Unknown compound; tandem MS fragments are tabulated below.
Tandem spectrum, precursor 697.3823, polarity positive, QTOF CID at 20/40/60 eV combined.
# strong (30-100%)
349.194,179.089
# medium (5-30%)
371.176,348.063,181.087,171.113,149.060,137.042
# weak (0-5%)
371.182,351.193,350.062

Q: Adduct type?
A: [2M+H]+
Q: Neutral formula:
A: C19H28N2O2S
Q: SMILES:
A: N(C(=O)C1CCN(C(C)=O)CC1)C(C)c1ccc(SC(C)C)cc1
